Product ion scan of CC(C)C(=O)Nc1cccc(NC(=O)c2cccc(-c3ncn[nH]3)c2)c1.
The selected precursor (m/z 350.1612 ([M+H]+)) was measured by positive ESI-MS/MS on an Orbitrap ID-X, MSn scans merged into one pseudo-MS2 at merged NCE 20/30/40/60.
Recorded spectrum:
# major
144.0556 [C8H6N3+]	172.0506 [C9H6N3O+]	280.1194 [C15H14N5O+]
# moderate
90.0337 [C6H4N+]	110.0600	117.0446 [C7H5N2+]	146.0712 [C8H8N3+]
# minor
63.0229	65.0385	92.0494 [C6H6N+]	350.1604 [C19H20N5O2+]
